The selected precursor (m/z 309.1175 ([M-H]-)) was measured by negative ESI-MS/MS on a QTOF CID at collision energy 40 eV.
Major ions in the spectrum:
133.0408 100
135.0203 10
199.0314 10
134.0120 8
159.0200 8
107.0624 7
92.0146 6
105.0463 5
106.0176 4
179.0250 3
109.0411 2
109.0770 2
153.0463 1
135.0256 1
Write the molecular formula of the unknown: C14H16F2N4O2. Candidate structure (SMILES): FC(F)COc1cccc(NC(=O)N2CCC(C#N)CC2)n1.
